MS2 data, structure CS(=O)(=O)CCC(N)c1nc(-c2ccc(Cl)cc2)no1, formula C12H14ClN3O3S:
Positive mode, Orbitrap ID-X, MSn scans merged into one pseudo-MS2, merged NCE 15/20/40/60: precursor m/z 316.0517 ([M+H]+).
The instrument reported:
mz 56.0493 abund 100
mz 136.0423 abund 43
mz 139.0056 abund 3
mz 153.0213 abund 7
mz 181.0162 abund 2
mz 316.0519 abund 20
